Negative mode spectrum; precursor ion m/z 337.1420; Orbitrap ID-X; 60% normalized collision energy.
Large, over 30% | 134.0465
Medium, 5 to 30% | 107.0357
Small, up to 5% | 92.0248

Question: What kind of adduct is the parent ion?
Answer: [M-H]-
Question: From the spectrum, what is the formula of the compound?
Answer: C17H18N6O2
Question: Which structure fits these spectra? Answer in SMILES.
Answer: Nc1ncnc2c1ncn2CCC(=O)NC1COc2ccccc2C1
